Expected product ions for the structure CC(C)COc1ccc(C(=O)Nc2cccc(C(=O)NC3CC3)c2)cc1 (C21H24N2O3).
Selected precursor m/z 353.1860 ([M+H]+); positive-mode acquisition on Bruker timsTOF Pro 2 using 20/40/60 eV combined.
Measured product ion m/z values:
93.0338:9[C6H5O+] 121.0289:95[C7H5O2+] 177.0916:45[C11H13O2+] 212.0712:3[C13H10NO2+] 296.1287:100[C18H18NO3+] 353.1859:4[C21H25N2O3+]
Ion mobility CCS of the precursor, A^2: 203.2
